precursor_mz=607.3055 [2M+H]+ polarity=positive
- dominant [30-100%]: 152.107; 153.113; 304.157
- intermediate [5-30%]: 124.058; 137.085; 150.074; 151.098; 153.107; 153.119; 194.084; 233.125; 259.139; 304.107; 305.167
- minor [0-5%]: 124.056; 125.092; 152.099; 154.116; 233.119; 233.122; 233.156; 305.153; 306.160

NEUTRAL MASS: 303.1495
FORMULA: C15H18FN5O
FRAGMENTS: 304.157 C15H19FN5O+, 153.113 C7H13N4+
RDBE: 9
GROUPS: amide; tertiary amine; benzene ring; aryl fluoride
SMILES: CCc1nnc2n1CCN(C(C(N)=O)c1ccc(F)cc1)C2
INSTRUMENT: Bruker timsTOF Pro 2
COLLISION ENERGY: 60 eV
CCS: 245.7
